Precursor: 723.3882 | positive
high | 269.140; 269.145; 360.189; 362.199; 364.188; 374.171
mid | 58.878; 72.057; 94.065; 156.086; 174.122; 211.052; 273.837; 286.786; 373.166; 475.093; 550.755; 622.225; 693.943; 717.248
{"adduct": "[2M+H]+", "formula": "C21H23N5O", "precursor_ion": "C42H47N10O2+", "smiles": "Cc1cn(-c2ccccc2)nc1C(=O)N1CCN(Cc2cccnc2)CC1", "instrument": "Bruker timsTOF Pro 2", "collision_energy": "40 eV", "ccs": "262.5"}
